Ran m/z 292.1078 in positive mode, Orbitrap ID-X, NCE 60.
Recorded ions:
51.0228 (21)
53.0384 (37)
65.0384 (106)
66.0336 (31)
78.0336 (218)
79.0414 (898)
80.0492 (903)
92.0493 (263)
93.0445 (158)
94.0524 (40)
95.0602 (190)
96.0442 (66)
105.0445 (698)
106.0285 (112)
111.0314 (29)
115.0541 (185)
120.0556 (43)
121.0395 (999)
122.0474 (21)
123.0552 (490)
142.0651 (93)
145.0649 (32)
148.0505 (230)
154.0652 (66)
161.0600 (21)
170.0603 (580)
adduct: [M+H]+
neutral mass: 291.1008
precursor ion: C17H14N3O2+
fragments: 121.0395 C6H5N2O+, 80.0492 C5H6N+, 79.0414 C5H5N+
formula: C17H13N3O2
smiles: O=C(NN=Cc1c(O)ccc2ccccc12)c1ccncc1
